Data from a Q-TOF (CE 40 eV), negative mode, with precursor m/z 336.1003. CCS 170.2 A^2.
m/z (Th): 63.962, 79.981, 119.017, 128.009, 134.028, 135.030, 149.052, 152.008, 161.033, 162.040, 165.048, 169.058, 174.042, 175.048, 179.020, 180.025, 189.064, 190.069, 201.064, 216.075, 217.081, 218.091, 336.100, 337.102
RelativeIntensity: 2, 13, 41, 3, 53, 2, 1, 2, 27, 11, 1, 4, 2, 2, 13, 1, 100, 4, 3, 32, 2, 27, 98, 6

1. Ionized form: [M-H]-
2. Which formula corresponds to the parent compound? C13H18F3N3O2S
3. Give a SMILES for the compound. CC1(S(=O)(=O)N2CCC(c3ncc(C(F)(F)F)[nH]3)CC2)CC1
